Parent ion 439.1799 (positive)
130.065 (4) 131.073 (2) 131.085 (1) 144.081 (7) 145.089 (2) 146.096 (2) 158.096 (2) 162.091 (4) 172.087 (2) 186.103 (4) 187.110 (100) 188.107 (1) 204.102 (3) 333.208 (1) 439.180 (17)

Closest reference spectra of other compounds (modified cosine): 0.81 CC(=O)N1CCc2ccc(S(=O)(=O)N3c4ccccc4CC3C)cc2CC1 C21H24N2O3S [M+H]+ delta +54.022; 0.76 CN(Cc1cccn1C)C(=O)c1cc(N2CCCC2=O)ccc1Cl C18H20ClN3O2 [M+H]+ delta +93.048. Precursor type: [M+H]+. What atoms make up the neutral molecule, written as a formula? C23H26N4O3S. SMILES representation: CC(=O)N1CCc2ccc(S(=O)(=O)Nc3cc(-c4cc(C)cc(C)c4)[nH]n3)cc2CC1. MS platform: Orbitrap ID-X. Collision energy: NCE 20/45/60 merged.
